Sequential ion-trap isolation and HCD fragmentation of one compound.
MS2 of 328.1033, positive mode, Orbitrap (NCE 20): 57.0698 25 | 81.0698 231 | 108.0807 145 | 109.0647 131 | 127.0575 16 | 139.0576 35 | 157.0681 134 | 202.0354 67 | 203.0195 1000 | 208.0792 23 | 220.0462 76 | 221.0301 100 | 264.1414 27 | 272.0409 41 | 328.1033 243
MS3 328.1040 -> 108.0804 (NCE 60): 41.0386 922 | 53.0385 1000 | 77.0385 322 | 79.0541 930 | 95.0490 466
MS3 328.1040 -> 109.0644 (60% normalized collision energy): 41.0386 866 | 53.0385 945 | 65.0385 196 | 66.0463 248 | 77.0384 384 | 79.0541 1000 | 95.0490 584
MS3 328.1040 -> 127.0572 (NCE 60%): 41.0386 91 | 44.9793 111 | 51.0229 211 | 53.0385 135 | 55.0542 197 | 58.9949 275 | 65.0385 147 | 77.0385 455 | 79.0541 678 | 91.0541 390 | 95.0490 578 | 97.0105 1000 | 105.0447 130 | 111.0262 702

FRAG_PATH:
C15H22NO3S2+ -(C8H12O3S2)-> C7H10N+
C15H22NO3S2+ -(C8H13NO2S2)-> C7H9O+
C15H22NO3S2+ -(C8H11NO3S)-> C7H11S+
Which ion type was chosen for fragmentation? [M+H]+
Formula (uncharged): C15H21NO3S2
Please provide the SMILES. CC(C)(C)c1ccc(S(=O)(=O)NC(=O)C2CC=CCC2)s1
